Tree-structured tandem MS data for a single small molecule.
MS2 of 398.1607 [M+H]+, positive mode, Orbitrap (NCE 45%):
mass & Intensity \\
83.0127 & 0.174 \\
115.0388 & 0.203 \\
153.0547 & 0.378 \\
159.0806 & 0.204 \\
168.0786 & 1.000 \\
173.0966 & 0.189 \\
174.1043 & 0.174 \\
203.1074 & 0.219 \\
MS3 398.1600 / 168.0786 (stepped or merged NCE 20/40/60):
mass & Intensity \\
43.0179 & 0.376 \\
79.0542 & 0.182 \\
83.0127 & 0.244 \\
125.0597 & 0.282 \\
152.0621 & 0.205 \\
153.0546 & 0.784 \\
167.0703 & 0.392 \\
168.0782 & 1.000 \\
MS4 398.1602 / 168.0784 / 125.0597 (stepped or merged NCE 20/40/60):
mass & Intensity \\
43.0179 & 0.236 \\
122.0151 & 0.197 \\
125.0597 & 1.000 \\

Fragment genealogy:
C22H24NO6+, minus C13H12NO3 gives C9H12O3+, minus C2H3O gives C7H9O2+
Question: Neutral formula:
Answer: C22H23NO6
Question: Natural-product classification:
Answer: Polyketides / Cyclic polyketides / 4-pyrone derivatives
Question: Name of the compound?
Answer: Aureothin
Question: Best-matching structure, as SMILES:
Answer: COc1oc(C2CC(=CC(C)=Cc3ccc([N+](=O)[O-])cc3)CO2)c(C)c(=O)c1C
